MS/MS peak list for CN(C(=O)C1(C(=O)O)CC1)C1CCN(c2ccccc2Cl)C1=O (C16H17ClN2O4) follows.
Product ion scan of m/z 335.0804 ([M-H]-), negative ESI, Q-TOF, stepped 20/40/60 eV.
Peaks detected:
masses = [98.0612, 126.0116, 136.0408, 164.0720, 234.0690, 276.0672, 291.0902];
heights = [347, 354, 45, 46, 60, 106, 1000];
assignment = ["C5H8NO-", "C6H5ClN-", "C7H6NO2-", "C9H10NO2-", "", "C14H13ClN2O2-", "C15H16ClN2O2-"]
CCS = 192.0
